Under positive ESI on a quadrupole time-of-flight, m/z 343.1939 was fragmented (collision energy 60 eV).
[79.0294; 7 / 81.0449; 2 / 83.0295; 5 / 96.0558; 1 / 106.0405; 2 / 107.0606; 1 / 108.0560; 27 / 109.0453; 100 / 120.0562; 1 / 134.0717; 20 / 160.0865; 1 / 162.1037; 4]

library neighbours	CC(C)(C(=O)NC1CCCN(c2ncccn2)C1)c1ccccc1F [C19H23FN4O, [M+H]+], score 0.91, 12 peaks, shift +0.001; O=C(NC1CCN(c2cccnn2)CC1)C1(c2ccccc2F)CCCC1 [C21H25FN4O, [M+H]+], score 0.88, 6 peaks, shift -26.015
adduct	[M+H]+
candidate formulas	C19H23FN4O (+3.0 ppm), C12H31N4O3PS (+3.4 ppm), C14H29F2N2O3P (-5.2 ppm), C16H29F3O2S (+7.6 ppm); 40 CHNOPSFCl formulas within 10 ppm
formula	C19H23FN4O
fragments	134.0717 C7H8N3+; 109.0453 C7H6F+; 108.0560 C5H6N3+; 79.0294 C4H3N2+
smiles	CC(Cc1ccccc1F)C(=O)NC1CCN(c2ncccn2)CC1
name	3-(2-fluorophenyl)-2-methyl-N-[1-(pyrimidin-2-yl)piperidin-4-yl]propanamide
